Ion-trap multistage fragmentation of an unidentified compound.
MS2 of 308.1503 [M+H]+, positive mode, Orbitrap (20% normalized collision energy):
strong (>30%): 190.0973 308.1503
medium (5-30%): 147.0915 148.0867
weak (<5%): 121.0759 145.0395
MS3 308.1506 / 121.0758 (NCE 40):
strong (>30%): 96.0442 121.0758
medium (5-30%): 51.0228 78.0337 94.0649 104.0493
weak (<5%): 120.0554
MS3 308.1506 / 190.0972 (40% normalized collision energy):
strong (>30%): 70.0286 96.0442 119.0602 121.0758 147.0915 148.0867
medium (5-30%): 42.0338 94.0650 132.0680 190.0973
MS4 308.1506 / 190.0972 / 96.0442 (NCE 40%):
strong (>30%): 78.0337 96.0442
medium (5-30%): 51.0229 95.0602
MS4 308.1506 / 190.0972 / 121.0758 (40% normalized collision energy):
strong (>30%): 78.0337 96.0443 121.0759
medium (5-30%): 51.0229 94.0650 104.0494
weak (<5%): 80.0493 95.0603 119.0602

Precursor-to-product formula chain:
C17H18N5O+, minus C10H9N3O gives C7H9N2+
C17H18N5O+, minus C7H6N2 gives C10H12N3O+, minus C3H3NO gives C7H9N2+
Anyone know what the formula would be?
C17H17N5O
Propose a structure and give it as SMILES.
c1ccc(-c2noc(N3CCN(c4ccccn4)CC3)n2)cc1
Name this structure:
1-(3-PHENYL-1,2,4-OXADIAZOL-5-YL)-4-(PYRIDIN-2-YL)PIPERAZINE
